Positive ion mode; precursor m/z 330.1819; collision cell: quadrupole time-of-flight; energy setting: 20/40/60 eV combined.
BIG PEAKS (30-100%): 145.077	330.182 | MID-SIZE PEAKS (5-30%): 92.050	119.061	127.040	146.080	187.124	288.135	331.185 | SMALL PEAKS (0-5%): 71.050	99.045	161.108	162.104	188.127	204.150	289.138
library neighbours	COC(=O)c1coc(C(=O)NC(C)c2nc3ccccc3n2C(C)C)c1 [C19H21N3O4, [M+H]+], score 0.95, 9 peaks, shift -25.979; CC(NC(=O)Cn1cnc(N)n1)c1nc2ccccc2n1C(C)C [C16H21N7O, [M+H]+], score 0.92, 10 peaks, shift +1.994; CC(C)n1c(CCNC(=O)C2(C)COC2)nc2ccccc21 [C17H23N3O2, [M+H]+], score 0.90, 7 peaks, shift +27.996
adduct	[M+H]+
neutral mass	329.1739
candidate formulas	C12H29Cl2N5O (-0.9 ppm), C18H23N3O3 (+2.1 ppm), C17H28ClNO3 (-3.5 ppm), C14H29ClFNO4 (-7.0 ppm), C15H24F5NO (-9.7 ppm); 35 CHNOPSFCl formulas within 10 ppm
formula	C18H23N3O3
fragments	187.124 C12H15N2+, 145.077 C9H9N2+, 127.040 C6H7O3+
smiles	COC(=O)C1CC1C(=O)NC(C)c1nc2ccccc2n1C(C)C
